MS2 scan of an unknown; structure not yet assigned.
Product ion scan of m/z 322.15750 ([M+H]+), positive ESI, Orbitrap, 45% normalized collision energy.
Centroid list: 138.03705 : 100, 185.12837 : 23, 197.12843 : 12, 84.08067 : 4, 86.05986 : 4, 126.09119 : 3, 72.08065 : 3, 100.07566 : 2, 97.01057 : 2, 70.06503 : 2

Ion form [M+H]+; neutral M computed as 322.15750 - 1.0073 = 321.1502.
There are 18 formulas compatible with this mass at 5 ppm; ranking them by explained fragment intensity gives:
C16H23N3O2S -2.7 ppm, 100%
C9H20FN9OS +2.1 ppm, 78%
C11H24ClN7S -0.1 ppm, 71%
C9H23N9S2 -4.9 ppm, 71%
Fragments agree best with C16H23N3O2S, which has 7 rings plus double bonds and a -2.7 ppm error.
Peak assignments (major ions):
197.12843 C10H17N2O2+, loss of C6H7NS
185.12837 C9H17N2O2+, loss of C7H7NS
138.03705 C7H8NS+, loss of C9H16N2O2
126.09119 C7H12NO+, loss of C9H12N2OS
86.05986 C4H8NO+, loss of C12H16N2OS
84.08067 C5H10N+, loss of C11H14N2O2S
72.08065 C4H10N+, loss of C12H14N2O2S
Suggested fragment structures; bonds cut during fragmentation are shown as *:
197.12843 *CN1CCOC(C(=O)N2CCCC2)C1
185.12837 *N1CCOC(C(=O)N2CCCC2)C1
138.03705 *Cc1nc2c(s1)CCC2
126.09119 *CC(*)C(=O)N1CCCC1
Our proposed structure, O=C(C1CN(Cc2nc3c(s2)CCC3)CCO1)N1CCCC1, matches the formula C16H23N3O2S.
